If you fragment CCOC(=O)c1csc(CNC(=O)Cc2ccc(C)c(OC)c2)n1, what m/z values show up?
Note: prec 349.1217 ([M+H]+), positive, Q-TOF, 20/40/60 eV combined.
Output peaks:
349.122 10 C17H21N2O4S+
303.080 3 C15H15N2O3S+
187.055 100
170.028 24 C7H8NO2S+
161.060 3 C10H9O2+
141.998 11
141.012 29 C5H5N2OS+
135.081 53 C9H11O+
120.058 6 C8H8O+
111.986 17 C4H2NOS+
105.071 7 C8H9+
103.055 5 C8H7+
91.055 4 C7H7+
77.040 4 C6H5+
Ion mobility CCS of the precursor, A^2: 188.0
